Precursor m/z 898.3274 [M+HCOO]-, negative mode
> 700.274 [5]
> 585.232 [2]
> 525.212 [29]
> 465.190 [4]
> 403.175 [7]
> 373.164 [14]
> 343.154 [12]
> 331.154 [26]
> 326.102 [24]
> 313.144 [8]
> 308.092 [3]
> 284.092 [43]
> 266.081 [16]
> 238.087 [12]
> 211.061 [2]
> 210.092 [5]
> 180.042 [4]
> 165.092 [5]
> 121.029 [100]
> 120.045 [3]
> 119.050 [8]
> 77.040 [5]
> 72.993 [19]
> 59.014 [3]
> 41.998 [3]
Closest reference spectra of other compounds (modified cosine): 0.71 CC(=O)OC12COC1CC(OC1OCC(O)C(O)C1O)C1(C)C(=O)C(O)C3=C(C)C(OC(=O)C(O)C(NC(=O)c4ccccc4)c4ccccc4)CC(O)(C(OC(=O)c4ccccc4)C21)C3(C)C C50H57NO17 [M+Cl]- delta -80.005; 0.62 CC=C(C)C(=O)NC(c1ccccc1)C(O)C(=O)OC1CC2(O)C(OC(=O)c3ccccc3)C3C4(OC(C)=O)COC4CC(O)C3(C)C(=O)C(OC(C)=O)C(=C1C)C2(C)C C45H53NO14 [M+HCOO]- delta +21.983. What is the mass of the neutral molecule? 853.3310. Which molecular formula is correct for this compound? C47H51NO14. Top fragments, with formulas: 525.212 C29H33O9-, 284.092 C16H14NO4-, 266.081 C16H12NO3-, 238.087 C15H12NO2-, 121.029 C7H5O2-. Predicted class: Lipids and lipid-like molecules > Prenol lipids > Diterpenoids. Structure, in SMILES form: CC(=O)OC1C(=O)C2(C)C(O)CC3OCC3(OC(C)=O)C2C(OC(=O)c2ccccc2)C2(O)CC(OC(=O)C(O)C(NC(=O)c3ccccc3)c3ccccc3)C(C)=C1C2(C)C. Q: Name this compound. 7-Epitaxol. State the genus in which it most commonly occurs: Taxus. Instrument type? Orbitrap ID-X, MSn scans merged into one pseudo-MS2. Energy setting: stepped or merged NCE 15/20/40/60.
